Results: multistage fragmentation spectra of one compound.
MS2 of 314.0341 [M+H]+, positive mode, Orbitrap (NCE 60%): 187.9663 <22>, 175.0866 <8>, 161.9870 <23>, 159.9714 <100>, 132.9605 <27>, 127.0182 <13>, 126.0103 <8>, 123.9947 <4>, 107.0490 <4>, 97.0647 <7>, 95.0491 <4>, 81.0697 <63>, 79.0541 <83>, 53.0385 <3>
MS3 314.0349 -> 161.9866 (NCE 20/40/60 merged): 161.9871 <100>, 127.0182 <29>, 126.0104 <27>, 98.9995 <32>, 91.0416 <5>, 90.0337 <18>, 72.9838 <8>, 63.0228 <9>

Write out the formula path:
C14H14Cl2NO3+ -(C8H8O3)-> C6H6Cl2N+
1. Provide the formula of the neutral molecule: C14H13Cl2NO3
2. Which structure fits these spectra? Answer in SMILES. O=C(O)C1CC=CCC1C(=O)Nc1cc(Cl)ccc1Cl
